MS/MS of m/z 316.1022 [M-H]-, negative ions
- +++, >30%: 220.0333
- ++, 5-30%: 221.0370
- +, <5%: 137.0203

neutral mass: 317.1088
formula: C15H13F2N5O
fragments: 220.0333 C10H4F2N3O-
rdbe: 11
smiles: Cc1cc(C(=O)Nc2cc(-c3c(F)cccc3F)[nH]n2)n(C)n1
name: N-[5-(2,6-difluorophenyl)-1H-pyrazol-3-yl]-1,3-dimethyl-1H-pyrazole-5-carboxamide
instrument: Bruker timsTOF Pro 2
collision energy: 40 eV
ccs: 175.7
